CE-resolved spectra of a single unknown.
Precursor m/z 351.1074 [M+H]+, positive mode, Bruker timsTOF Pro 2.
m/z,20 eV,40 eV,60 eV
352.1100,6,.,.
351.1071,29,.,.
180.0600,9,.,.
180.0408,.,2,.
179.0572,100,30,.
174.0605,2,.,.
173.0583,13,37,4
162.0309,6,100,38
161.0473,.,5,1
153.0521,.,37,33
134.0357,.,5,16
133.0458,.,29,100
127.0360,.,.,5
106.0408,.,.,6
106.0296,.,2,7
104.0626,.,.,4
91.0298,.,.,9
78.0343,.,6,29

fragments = 179.0572 C7H7N4O2+, 173.0583 C9H8F3+, 162.0309 C7H4N3O2+
formula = C16H13F3N4O2
smiles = CC(NC(=O)c1cccn2c(=O)[nH]nc12)c1cccc(C(F)(F)F)c1
